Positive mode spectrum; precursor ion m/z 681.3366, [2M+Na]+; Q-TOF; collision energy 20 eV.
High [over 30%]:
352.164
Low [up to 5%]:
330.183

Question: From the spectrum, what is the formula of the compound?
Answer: C18H23N3O3
